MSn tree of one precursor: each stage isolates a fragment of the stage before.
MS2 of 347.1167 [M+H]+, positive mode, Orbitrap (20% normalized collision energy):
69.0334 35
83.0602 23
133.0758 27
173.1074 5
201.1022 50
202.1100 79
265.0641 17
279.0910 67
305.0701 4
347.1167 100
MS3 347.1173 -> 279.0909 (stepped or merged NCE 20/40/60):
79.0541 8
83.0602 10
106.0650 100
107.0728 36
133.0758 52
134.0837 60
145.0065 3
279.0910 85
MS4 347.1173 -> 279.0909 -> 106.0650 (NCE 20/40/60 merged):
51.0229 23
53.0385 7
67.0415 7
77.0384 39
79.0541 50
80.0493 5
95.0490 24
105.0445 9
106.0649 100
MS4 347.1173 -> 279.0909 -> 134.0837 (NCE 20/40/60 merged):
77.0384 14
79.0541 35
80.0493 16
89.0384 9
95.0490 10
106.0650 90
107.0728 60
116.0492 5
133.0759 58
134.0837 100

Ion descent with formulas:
C16H19N4O3S+ -(C4H4O)-> C12H15N4O2S+ -(C5H7N3O2S)-> C7H8N+
C16H19N4O3S+ -(C4H4O)-> C12H15N4O2S+ -(C4H5N2O2S)-> C8H10N2+
1. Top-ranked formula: C16H18N4O3S
2. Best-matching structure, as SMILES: Cn1cc(S(=O)(=O)Nc2ccc3c(c2)N(C(=O)C2CC2)CC3)cn1
